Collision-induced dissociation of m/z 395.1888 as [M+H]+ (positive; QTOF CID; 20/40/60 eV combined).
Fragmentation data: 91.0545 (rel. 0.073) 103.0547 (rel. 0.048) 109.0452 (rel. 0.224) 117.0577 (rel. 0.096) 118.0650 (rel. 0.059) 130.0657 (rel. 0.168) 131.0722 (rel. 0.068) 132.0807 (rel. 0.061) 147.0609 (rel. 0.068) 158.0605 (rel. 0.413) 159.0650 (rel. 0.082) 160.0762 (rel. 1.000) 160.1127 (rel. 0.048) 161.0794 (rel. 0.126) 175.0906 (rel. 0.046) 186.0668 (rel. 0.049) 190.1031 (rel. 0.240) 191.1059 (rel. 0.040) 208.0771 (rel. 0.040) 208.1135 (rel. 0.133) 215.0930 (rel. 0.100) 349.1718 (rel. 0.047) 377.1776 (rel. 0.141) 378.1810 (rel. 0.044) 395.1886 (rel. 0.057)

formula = C22H23FN4O2
smiles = Cc1ccc(-n2cc(C(=O)N3CCC(O)(Cc4ccc(F)cc4)CC3)nn2)cc1
name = 4-[(4-fluorophenyl)methyl]-1-[1-(4-methylphenyl)-1H-1,2,3-triazole-4-carbonyl]piperidin-4-ol
